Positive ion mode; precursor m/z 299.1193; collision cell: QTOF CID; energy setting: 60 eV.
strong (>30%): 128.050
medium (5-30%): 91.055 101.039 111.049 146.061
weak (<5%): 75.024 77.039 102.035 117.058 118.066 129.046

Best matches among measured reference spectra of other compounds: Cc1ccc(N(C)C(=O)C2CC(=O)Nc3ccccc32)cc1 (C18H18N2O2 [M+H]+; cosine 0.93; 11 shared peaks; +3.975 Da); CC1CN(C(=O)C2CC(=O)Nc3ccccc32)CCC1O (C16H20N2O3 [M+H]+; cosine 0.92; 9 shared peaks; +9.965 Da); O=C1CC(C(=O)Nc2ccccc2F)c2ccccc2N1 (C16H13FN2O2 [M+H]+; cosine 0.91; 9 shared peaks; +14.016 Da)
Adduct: [M+H]+
Which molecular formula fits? C17H15FN2O2
What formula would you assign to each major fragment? 111.049 C6H6FN+
Structurally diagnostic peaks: 77.039 = phenyl
Substructures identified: amide; lactam; benzene ring; aryl fluoride
Annotated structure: CN(C(=O)C1CC(=O)Nc2ccccc21)c1ccccc1F
What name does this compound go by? N-(2-fluorophenyl)-N-methyl-2-oxo-1,2,3,4-tetrahydroquinoline-4-carboxamide
